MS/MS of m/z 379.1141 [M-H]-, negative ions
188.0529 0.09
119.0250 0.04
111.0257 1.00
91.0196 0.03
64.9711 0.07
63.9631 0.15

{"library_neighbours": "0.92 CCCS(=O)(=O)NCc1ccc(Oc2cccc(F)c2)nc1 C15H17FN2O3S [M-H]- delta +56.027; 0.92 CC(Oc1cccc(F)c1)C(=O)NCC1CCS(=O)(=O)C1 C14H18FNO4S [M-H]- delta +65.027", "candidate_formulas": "C18H21FN2O4S (+2.0 ppm), C11H25ClN2O10 (+4.2 ppm), C10H26ClFN6O2S2 (-4.6 ppm), C23H21ClO3 (+9.1 ppm); 145 CHNOPSFCl formulas within 10 ppm", "formula": "C18H21FN2O4S", "fragments": "119.0250 C6H3N2O-, 111.0257 C6H4FO-, 64.9711 HO2S-, 63.9631 O2S-", "smiles": "c1ccc(F)cc1Oc1ccc(CNS(=O)(=O)CCC2CCCO2)cn1", "name": "N-{[6-(3-fluorophenoxy)pyridin-3-yl]methyl}-2-(oxolan-2-yl)ethane-1-sulfonamide", "instrument": "Bruker timsTOF Pro 2", "collision_energy": "60 eV", "ccs": "198.5"}
